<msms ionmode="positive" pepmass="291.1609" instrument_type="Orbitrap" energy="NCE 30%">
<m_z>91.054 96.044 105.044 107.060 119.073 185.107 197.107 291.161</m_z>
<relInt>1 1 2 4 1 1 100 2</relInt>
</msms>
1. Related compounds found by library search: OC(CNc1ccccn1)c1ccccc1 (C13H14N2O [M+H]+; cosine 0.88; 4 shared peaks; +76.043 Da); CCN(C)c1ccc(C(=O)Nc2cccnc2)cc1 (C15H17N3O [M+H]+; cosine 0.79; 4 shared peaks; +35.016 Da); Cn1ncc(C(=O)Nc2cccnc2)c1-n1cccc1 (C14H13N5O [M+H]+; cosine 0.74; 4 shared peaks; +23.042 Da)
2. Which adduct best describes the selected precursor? [M+H]+
3. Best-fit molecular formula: C18H18N4
4. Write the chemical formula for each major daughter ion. 197.107 C13H13N2+, 107.060 C6H7N2+
5. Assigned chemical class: Benzylamines
6. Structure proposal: c1ccc(NCc2ccc(CNc3ccccn3)cc2)nc1
